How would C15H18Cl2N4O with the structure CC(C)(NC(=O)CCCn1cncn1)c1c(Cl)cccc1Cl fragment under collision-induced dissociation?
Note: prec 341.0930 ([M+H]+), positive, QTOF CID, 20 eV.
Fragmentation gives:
m/z: 86.060,138.066,155.093,158.976,187.008,272.061,341.093
RelativeIntensity: 100,4,7,4,2,18,4
Collision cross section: 169.3
